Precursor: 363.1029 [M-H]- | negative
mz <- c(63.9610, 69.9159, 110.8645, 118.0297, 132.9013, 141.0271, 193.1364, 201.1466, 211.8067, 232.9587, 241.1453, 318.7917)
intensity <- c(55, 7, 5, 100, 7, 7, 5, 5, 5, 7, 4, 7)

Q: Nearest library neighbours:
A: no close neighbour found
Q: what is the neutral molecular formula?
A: C17H20N2O5S
Q: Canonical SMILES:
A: CNS(=O)(=O)c1cc(C(=O)N(Cc2ccccc2OC)C2CC2)co1
Q: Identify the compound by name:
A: N-cyclopropyl-N-[(2-methoxyphenyl)methyl]-5-(methylsulfamoyl)furan-3-carboxamide
Q: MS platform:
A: Bruker timsTOF Pro 2
Q: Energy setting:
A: 60 eV
Q: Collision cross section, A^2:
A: 188.9
